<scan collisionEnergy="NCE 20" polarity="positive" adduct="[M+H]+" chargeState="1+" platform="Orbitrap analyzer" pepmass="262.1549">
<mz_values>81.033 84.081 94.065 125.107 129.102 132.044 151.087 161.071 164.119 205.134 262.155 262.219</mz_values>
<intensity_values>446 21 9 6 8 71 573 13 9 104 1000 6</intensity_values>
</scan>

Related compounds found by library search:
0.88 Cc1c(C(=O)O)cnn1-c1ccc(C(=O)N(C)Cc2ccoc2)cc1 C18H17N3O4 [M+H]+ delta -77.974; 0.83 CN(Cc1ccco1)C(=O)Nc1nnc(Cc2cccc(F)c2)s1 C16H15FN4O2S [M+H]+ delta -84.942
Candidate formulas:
C14H19N3O2 (-0.4 ppm), C7H19N9S (-3.0 ppm), C11H20FN3O3 (-4.8 ppm); 5 CHNOPSFCl formulas within 5 ppm
What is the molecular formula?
C14H19N3O2
Fragment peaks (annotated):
151.087 C8H11N2O+; 132.044 C8H6NO+; 81.033 C5H5O+
Structure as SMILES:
CCn1nc(C)c(C(=O)N(C)Cc2ccoc2)c1C
